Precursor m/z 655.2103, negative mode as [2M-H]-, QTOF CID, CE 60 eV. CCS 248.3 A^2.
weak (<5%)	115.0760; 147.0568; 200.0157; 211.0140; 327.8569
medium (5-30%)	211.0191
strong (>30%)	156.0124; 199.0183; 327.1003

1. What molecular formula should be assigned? C14H20N2O5S
2. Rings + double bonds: 6
3. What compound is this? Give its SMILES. CC(C)CC(CNC(=O)c1ccc(S(N)(=O)=O)cc1)C(=O)O
4. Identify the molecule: 4-methyl-2-{[(4-sulfamoylphenyl)formamido]methyl}pentanoic acid
